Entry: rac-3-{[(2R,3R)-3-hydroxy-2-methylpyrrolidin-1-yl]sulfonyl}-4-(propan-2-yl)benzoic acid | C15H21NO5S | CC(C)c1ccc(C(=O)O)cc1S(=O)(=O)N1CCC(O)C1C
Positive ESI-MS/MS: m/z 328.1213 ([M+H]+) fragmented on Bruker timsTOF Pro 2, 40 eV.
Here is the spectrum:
91.054|55, 107.049|44, 135.027|100, 135.044|99, 137.042|40, 191.017|45, 192.024|88, 209.027|71
